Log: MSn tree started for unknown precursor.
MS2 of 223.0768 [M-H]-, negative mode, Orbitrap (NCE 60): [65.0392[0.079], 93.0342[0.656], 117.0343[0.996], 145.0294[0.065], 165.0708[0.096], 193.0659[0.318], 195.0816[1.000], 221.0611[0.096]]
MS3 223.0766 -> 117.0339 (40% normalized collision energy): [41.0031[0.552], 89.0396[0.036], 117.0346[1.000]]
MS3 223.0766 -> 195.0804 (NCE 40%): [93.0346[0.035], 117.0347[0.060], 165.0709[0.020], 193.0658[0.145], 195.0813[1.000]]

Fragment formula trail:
C15H11O2- -(C7H6O)-> C8H5O-
C15H11O2- -(CO)-> C14H11O-
1. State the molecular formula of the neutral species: C15H12O2
2. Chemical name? 2-Hydroxychalcone
3. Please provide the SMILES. O=C(C=Cc1ccccc1O)c1ccccc1
